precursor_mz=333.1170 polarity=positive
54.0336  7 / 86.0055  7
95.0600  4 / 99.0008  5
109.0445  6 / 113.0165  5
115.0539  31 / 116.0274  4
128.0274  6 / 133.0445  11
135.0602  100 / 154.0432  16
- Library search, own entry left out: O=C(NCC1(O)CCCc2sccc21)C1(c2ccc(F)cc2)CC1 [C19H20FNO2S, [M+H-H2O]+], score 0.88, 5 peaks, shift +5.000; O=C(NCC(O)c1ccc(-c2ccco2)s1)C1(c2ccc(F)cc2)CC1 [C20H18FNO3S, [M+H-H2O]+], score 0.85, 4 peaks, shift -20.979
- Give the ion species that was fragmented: [M+H]+
- Deduce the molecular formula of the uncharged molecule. C16H17FN4OS
- Do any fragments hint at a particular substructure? 109.0445 = fluorobenzyl
- Can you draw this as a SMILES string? Cc1nnc(N2CC(NC(=O)C3(c4ccc(F)cc4)CC3)C2)s1
- Instrument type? Orbitrap ID-X
- CE: 60% (normalized)
